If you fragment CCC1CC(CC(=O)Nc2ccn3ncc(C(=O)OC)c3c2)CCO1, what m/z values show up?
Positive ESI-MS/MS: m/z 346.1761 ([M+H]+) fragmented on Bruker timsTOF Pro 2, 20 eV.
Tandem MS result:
95.0846: 0.03
109.1013: 0.06
111.0802: 0.07
153.0112: 0.02
155.1075: 0.19
160.0504: 0.10
167.1186: 0.19
179.1186: 0.10
192.0773: 1.00
296.1388: 0.17
314.1506: 0.53
316.1651: 0.02
328.1669: 0.36
346.1763: 0.32
